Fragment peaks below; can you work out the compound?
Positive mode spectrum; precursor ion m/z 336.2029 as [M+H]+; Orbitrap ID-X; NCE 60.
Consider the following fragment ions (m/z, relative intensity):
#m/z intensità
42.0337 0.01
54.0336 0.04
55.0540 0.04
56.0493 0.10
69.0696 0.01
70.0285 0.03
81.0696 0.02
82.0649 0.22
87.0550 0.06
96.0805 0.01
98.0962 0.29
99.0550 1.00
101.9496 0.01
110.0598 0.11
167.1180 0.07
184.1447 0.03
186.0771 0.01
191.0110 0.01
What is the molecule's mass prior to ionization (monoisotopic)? 335.1957. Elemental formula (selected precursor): C16H26N5O3+. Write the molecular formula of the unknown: C16H25N5O3. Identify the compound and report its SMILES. CCc1nc(CNC(=O)N2CCC(CN3CCNC3=O)CC2)co1.
